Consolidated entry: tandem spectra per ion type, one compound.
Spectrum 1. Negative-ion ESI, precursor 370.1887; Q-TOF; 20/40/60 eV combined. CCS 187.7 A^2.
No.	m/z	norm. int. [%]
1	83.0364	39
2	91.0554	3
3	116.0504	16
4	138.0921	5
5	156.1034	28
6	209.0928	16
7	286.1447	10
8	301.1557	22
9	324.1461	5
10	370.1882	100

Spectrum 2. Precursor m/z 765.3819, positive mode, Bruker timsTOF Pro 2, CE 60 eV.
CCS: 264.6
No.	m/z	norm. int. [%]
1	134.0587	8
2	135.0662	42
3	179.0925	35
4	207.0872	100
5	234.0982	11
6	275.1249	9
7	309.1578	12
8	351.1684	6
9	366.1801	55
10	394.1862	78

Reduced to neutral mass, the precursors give 371.1960 from 370.1887 as [M-H]-, 371.1963 from 765.3819 as [2M+Na]+.
1. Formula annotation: C19H25N5O3
2. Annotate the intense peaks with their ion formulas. from the [2M+Na]+ precursor, 234.0982 C10H12N5O2+; 179.0925 C8H11N4O+; 134.0587 C6H9NNaO+
3. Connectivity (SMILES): Cc1nnnn1C(Cc1ccccc1)C(=O)N1CCCC(CCC(=O)O)C1
